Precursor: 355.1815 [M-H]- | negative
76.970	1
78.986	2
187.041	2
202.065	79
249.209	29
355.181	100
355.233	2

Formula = C16H28N4O3S
Precursor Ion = C16H27N4O3S-
Fragments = 202.065 C7H12N3O2S-
Rdbe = 5
Groups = amide, sulfone, long alkyl chain
Name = N-cyclooctyl-2-{[4-methyl-5-(propan-2-yl)-4H-1,2,4-triazol-3-yl]sulfonyl}acetamide
Smiles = CC(C)c1nnc(S(=O)(=O)CC(=O)NC2CCCCCCC2)n1C
Instrument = Bruker timsTOF Pro 2
Collision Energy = 20 eV
Ccs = 191.8
